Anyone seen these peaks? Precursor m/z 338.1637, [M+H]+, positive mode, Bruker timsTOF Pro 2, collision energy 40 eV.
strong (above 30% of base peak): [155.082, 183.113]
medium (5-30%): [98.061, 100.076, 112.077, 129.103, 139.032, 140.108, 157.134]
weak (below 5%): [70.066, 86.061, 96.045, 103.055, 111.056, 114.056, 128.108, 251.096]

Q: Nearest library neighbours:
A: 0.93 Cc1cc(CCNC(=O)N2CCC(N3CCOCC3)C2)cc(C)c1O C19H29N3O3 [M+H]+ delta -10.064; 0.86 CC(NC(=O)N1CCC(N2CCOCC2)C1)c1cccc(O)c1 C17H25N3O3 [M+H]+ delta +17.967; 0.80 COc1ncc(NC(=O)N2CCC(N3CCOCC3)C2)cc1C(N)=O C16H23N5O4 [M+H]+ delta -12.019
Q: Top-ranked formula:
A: C17H24ClN3O2
Q: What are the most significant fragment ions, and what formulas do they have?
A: 183.113 C9H15N2O2+; 157.134 C8H17N2O+; 155.082 C7H11N2O2+; 140.108 C8H14NO+; 129.103 C6H13N2O+; 112.077 C6H10NO+; 100.076 C5H10NO+; 98.061 C5H8NO+
Q: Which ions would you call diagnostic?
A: 100.076 = methylene-morpholinium; 70.066 = pyrrolinium (proline/pyrrolidine immonium)
Q: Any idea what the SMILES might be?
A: O=C(NCCc1cccc(Cl)c1)N1CCC(N2CCOCC2)C1
